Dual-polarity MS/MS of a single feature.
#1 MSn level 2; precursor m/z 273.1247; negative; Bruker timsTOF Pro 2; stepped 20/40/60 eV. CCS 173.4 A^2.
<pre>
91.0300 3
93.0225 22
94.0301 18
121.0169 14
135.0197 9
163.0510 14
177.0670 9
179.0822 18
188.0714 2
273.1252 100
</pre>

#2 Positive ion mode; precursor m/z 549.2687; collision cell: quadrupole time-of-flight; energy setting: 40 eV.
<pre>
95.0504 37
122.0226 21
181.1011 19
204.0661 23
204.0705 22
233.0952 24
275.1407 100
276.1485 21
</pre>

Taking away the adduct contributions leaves 274.1320 from 273.1247 as [M-H]-, 274.1307 from 549.2687 as [2M+H]+.
1. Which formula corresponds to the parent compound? C15H18N2O3
2. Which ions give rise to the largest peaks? from the [2M+H]+ precursor, 275.1407 C15H19N2O3+; 122.0226 C6H4NO2+; 95.0504 C6H7O+
3. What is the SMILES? Cc1ccc(CN(C(=O)c2ccc(O)nc2)C(C)C)o1
